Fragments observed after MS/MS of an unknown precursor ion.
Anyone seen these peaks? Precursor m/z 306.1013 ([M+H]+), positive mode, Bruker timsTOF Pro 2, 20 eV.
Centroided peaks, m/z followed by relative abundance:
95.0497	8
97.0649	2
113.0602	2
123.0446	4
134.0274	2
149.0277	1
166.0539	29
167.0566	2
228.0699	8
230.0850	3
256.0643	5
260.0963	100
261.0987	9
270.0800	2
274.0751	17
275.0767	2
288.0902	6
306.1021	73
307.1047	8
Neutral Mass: 305.0933
Neutral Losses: CH4O (methanol) to 274.0751; CH2O2 (formic acid (or H2O + CO)) to 260.0963
Formula: C12H19NO6S
Groups: carboxylic acid; amide; methoxy
Smiles: COC1CS(=O)(=O)CC1NC(=O)C1(C(=O)O)CC1(C)C
